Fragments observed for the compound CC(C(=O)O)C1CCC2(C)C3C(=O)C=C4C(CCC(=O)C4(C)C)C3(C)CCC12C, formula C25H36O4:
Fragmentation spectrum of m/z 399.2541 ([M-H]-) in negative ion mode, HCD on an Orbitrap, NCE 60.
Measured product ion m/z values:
163.113 (61, C11H15O-), 313.252 (100, C22H33O-), 325.215 (81, C22H29O2-)
